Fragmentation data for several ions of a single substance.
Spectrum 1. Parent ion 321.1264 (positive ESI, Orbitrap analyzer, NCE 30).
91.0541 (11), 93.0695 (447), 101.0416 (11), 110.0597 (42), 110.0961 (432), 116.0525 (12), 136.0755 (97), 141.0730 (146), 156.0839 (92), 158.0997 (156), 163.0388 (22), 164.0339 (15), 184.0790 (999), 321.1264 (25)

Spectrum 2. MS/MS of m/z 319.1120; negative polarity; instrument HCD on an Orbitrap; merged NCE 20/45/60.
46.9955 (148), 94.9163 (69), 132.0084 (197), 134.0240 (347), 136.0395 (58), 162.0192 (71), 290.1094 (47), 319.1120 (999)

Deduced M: 320.1191 from 321.1264 as [M+H]+; 320.1193 from 319.1120 as [M-H]-.
{"formula": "C16H20N2O3S", "fragments": "from the [M-H]- precursor, 162.0192 C8H4NO3-; 136.0395 C7H6NO2-; 134.0240 C7H4NO2-; 132.0084 C7H2NO2-; 46.9955 CH3S-", "smiles": "CSC1CC2CCC(C1)N2C(=O)Nc1ccc2c(c1)OCO2"}
